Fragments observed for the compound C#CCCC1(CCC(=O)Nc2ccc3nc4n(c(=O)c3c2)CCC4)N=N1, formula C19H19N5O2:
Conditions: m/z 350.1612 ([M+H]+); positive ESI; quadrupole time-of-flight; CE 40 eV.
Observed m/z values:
>30%: 201.0907 242.0934 [C13H12N3O2+] | 5-30%: 228.0777 [C12H10N3O2+] 174.0796 200.0911 203.0822 322.1559 [C19H20N3O2+] | <5%: 282.1248 [C16H16N3O2+] 214.0978 [C12H12N3O+] 214.1099 213.1036 186.0793
CCS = 190.8
